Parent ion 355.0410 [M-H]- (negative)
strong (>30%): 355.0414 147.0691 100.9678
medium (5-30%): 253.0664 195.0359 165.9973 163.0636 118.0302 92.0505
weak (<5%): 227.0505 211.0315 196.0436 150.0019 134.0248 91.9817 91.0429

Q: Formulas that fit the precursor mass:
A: C12H15F3N2O3S2 (+1.8 ppm), C23H10F2S (+3.2 ppm), C12H13ClN6O3S (+6.9 ppm); 155 CHNOPSFCl formulas within 10 ppm
Q: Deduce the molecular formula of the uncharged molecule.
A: C12H15F3N2O3S2
Q: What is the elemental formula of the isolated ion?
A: C12H14F3N2O3S2-
Q: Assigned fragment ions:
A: 253.0664 C11H13N2O3S-; 147.0691 C9H9NO-; 118.0302 C7H4NO-; 100.9678 CF3S-; 92.0505 C6H6N-
Q: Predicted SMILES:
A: CCC(=O)Nc1ccc(S(=O)(=O)NCCSC(F)(F)F)cc1
Q: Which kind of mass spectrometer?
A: Bruker timsTOF Pro 2
Q: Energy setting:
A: 20/40/60 eV combined
Q: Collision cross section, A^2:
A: 176.5
